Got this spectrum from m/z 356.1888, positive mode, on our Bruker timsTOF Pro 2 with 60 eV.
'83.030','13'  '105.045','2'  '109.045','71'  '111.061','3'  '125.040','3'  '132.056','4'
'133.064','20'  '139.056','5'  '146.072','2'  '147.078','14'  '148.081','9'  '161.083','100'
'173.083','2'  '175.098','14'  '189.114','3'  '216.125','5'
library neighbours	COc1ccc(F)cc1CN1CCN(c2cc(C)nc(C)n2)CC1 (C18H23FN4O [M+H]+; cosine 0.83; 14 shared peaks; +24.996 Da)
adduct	[M+H]+
formula	C19H22FN5O
precursor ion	C19H23FN5O+
fragments	161.083 C8H9N4+; 133.064 C9H9O+; 109.045 C7H6F+
groups	methoxy; tertiary amine; benzene ring; pyridine; piperazine; pyrazole; aryl fluoride
smiles	COc1ccc(F)cc1CN1CCN(c2ccnc3c2cnn3C)CC1
